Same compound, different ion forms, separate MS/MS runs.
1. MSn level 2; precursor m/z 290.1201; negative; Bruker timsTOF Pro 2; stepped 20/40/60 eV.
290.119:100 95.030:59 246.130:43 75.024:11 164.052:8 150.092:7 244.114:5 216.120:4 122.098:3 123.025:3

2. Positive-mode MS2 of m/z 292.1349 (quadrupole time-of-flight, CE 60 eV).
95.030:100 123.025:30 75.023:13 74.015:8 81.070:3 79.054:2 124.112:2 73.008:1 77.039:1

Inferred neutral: 291.1274 from 290.1201 as [M-H]-; 291.1276 from 292.1349 as [M+H]+
{"formula": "C16H18FNO3", "fragments": "from the [M-H]- precursor, 246.130 C15H17FNO-; 164.052 C9H7FNO-; 150.092 C9H12NO-; 95.030 C6H4F-; 75.024 C6H3-", "smiles": "C12CCCCC1CC(C(=O)O)N2C(=O)c1cccc(F)c1"}
